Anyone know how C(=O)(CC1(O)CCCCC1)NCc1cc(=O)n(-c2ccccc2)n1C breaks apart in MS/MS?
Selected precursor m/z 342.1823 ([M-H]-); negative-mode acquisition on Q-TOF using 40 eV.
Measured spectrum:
{"ions": [[81.0466, 0.33, "C4H5N2-"], [84.0460, 0.30, "C4H6NO-"], [109.0417, 0.34, "C5H5N2O-"], [119.0612, 0.23], [125.0723, 0.71], [151.0521, 0.29, "C7H7N2O2-"], [161.0725, 1.00, "C9H9N2O-"], [185.0734, 0.42, "C11H9N2O-"]]}
